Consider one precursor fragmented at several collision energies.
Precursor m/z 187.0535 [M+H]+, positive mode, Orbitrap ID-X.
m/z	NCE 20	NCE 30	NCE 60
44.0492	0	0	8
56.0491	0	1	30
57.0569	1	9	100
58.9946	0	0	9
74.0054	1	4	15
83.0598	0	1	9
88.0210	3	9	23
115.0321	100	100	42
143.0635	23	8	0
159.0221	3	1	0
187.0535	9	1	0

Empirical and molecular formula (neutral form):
C7H10N2O2S
Connectivity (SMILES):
CCOC(=O)n1ccn(C)c1=S
So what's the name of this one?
Carbimazole
